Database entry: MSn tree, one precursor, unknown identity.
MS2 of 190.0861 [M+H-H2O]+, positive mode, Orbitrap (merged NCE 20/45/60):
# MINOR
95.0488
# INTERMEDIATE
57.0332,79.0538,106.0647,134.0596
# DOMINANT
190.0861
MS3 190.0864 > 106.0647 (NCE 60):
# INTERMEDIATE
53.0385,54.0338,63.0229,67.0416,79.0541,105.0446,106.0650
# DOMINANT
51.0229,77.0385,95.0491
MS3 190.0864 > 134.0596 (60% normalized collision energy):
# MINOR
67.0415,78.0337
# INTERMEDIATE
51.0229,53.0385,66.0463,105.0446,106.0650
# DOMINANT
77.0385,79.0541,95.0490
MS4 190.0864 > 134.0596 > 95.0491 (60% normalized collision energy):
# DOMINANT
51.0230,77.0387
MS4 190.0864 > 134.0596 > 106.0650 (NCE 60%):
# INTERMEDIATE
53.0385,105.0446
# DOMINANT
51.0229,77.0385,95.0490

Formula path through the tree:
C11H12NO2+ -(C4H4O2)-> C7H8N+
C11H12NO2+ -(C3H4O)-> C8H8NO+ -(C2HN)-> C6H7O+
C11H12NO2+ -(C3H4O)-> C8H8NO+ -(CO)-> C7H8N+
Question: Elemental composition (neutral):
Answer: C11H13NO3
Question: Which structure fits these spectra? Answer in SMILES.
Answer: CCC(=O)Nc1c(C)cccc1C(=O)O
